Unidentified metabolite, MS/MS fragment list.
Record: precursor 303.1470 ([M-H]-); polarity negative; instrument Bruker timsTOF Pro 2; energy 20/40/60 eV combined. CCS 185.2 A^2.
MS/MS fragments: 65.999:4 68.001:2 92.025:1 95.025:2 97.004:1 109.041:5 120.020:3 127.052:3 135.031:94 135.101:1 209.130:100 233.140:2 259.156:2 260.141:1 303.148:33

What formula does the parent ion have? C15H19N4O3-
Top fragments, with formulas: 209.130 C11H17N2O2-, 135.031 C5H3N4O-, 109.041 C5H5N2O-
Calculated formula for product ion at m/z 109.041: C5H5N2O-
The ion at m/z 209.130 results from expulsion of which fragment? C4H2N2O
What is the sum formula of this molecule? C15H20N4O3
RDBE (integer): 8
What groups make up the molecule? pyrimidine
2D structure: CCC(OC1CCCCC1)c1nc(-c2cc(O)ncn2)no1
